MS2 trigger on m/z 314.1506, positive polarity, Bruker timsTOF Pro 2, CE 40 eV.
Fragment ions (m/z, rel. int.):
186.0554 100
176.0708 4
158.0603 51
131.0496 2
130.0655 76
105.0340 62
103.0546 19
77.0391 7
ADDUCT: [M+H]+
FORMULA: C17H19N3O3
SMILES: C1(C(N)=O)CN(C(=O)c2nc(C)oc2-c2ccccc2)CC1C
